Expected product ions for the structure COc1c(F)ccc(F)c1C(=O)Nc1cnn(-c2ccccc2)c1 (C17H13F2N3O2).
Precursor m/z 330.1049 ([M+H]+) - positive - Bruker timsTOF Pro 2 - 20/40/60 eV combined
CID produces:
95.029 36 C6H4F+
100.012 33
104.050 21
113.020 26 C6H3F2+
115.036 27 C6H5F2+
128.007 142
135.045 44 C8H7O2+
156.002 467
171.026 999 C8H5F2O2+
330.106 526 C17H14F2N3O2+
CCS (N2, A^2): 178.4
